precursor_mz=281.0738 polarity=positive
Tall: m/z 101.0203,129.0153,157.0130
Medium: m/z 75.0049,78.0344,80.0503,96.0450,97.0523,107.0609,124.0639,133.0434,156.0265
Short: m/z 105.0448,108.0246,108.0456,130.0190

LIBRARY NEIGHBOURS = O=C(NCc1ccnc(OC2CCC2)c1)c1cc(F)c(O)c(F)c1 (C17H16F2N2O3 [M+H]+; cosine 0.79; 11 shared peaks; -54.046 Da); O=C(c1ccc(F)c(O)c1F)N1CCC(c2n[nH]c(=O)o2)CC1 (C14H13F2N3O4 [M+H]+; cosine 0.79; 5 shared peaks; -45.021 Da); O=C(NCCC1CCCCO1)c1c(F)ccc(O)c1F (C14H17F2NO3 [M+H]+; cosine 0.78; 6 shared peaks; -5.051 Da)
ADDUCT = [M+H]+
NEUTRAL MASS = 280.0659
CANDIDATE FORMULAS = C6H16ClF2N4O2P (-0.8 ppm), C13H10F2N2O3 (+2.1 ppm), C9H14F5O2P (+4.9 ppm), C8H11ClF2N6O (+5.1 ppm); 44 CHNOPSFCl formulas within 10 ppm
FORMULA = C13H10F2N2O3
SMILES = Cc1cc(NC(=O)c2cc(F)c(O)c(F)c2)c[nH]c1=O
INSTRUMENT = Bruker timsTOF Pro 2
COLLISION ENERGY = 60 eV
CCS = 166.8
